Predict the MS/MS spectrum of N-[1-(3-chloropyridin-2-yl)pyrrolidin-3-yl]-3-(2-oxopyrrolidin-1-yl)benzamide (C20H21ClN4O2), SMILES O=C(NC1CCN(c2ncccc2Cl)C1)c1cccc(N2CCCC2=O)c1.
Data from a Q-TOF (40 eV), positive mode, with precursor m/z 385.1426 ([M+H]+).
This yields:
141.022	8	C6H6ClN2+
160.076	33	C10H10NO+
181.053	12	C9H10ClN2+
188.071	100	C11H10NO2+
199.063	2
CCS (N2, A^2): 194.7
